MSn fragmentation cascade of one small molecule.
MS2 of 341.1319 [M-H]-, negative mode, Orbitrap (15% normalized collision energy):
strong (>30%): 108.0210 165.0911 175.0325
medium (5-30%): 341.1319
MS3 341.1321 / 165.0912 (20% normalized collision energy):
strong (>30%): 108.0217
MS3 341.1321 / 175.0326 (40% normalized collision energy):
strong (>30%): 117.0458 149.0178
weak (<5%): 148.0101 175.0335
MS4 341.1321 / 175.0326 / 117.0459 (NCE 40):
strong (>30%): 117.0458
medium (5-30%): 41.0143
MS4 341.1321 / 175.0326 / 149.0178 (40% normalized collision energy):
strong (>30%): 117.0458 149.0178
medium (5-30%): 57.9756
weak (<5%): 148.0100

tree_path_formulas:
C19H21N2O2S-, minus C9H8N2S gives C10H13O2-
C19H21N2O2S-, minus C10H14O2 gives C9H7N2S-, minus C2H2S gives C7H5N2-
C19H21N2O2S-, minus C10H14O2 gives C9H7N2S-, minus C2H2 gives C7H5N2S-
Candidate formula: C19H22N2O2S. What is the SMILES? CCC(C)Oc1ccc(OCCSc2nc3ccccc3[nH]2)cc1.
